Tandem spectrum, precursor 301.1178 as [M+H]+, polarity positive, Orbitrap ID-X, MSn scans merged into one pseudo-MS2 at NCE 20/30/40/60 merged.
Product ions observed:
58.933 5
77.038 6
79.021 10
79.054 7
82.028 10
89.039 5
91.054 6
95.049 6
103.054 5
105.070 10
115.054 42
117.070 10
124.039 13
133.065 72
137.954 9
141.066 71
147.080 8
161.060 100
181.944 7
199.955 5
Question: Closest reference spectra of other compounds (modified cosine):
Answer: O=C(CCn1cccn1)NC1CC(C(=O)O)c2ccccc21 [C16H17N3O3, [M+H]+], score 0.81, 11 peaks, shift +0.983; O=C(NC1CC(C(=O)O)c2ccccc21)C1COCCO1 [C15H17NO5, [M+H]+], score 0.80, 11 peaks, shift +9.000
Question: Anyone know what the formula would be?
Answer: C16H16N2O4
Question: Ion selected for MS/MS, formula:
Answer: C16H17N2O4+
Question: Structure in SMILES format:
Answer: Cc1noc(C)c1C(=O)NC1(C(=O)O)CCc2ccccc21
